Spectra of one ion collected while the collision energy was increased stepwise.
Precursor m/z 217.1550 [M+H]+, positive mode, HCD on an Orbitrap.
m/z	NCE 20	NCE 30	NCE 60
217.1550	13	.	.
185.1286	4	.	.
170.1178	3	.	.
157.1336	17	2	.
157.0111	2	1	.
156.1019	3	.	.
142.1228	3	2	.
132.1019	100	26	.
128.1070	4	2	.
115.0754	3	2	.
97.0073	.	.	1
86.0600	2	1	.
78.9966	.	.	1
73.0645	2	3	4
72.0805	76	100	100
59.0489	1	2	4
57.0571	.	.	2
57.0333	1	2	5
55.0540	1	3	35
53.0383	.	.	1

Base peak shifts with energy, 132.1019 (C6H14NO2+) first, then 72.0805 (C4H10N+) at the top of the ramp.
1. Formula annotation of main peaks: 157.1336 C8H17N2O+; 132.1019 C6H14NO2+; 72.0805 C4H10N+; 55.0540 C4H7+
2. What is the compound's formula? C10H20N2O3
3. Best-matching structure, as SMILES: C(C)(CN)C(=O)NC(C(=O)OC)C(C)C
